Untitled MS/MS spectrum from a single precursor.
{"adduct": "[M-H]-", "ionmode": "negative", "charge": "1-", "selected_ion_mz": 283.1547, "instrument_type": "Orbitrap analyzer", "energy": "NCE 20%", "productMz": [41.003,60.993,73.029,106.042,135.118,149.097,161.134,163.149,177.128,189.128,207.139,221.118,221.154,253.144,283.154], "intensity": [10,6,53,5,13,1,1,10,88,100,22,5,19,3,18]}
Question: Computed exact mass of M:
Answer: 284.1624
Question: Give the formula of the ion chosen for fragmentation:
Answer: C15H23O5-
Question: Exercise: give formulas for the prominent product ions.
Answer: 221.154 C14H21O2-, 207.139 C13H19O2-, 189.128 C13H17O-, 177.128 C12H17O-, 73.029 C3H5O2-
Question: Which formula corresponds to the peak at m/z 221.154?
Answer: C14H21O2-
Question: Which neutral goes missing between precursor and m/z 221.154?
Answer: CH2O3
Question: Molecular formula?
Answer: C15H24O5
Question: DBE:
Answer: 4
Question: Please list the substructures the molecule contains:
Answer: carboxylic acid, ester, alcohol, methoxy
Question: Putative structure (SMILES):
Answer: CCCC=CC=CC(CCC(=O)OC)C(CO)C(=O)O
